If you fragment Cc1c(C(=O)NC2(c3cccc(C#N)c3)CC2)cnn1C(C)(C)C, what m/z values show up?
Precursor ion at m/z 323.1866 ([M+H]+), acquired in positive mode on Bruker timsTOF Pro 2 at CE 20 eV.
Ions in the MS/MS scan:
MZ Intensity
267.1244 100
159.0920 5
109.0398 30
